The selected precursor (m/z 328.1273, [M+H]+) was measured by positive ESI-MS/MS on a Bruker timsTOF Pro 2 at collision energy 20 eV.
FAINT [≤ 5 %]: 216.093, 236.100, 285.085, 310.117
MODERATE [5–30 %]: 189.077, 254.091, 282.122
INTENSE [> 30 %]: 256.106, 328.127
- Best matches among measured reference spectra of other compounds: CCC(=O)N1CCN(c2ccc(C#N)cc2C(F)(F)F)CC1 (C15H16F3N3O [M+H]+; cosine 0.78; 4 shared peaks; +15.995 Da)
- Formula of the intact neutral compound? C15H16F3N3O2
- RDBE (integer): 8
- Propose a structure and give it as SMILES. CC(O)C(=O)N1CCN(c2ccc(C(F)(F)F)c(C#N)c2)CC1
